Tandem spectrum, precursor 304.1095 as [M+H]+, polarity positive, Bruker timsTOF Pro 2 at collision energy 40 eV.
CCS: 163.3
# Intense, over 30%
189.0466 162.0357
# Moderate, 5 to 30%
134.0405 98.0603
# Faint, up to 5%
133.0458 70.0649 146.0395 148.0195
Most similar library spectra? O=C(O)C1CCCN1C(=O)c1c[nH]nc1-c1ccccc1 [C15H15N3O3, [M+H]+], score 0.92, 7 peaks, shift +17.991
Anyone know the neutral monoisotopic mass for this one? 303.1019
Which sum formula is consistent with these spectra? C15H14FN3O3
Which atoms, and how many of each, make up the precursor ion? C15H15FN3O3+
Substance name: (5-oxopyrrolidin-2-yl)methyl 3-(4-fluorophenyl)-1H-pyrazole-4-carboxylate
Best-matching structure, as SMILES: O=C1CCC(COC(=O)c2c[nH]nc2-c2ccc(F)cc2)N1
